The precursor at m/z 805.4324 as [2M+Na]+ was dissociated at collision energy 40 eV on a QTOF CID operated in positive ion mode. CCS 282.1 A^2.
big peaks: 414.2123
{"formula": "C19H29N5O4", "groups": "amide; carbamate; piperidine; pyrrolidine", "smiles": "CC1(Cn2cc(C(=O)N3CCCCC3COC(=O)N3CCCC3)nn2)COC1"}
